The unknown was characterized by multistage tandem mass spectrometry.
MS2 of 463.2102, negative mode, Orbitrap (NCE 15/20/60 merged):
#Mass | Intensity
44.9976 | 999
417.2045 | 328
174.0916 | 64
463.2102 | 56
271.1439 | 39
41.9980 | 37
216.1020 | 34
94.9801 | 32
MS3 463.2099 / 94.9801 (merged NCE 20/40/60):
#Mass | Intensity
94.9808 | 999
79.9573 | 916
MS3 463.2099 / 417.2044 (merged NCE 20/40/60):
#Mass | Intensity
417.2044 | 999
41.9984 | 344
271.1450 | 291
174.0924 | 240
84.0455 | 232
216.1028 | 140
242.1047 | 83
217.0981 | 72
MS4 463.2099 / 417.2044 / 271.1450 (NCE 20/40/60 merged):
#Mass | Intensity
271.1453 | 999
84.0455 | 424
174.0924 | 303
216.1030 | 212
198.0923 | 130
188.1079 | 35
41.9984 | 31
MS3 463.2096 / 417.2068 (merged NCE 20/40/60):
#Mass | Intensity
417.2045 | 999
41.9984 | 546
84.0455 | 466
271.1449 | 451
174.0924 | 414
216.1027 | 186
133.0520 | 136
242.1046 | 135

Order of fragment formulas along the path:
C24H27N6O4-, minus CH2O2 gives C23H25N6O2-, minus C7H6N4 gives C16H19N2O2-
ADDUCT: [M+HCOO]-
FORMULA: C23H26N6O2
SMILES: C1CN(c2nnc3ccccn23)CCC1NC(=O)c1ccc(C)c(N2CCCC2=O)c1
NAME: 4-METHYL-3-(2-OXOPYRROLIDIN-1-YL)-N-(1-{[1,2,4]TRIAZOLO[4,3-A]PYRIDIN-3-YL}PIPERIDIN-4-YL)BENZAMIDE
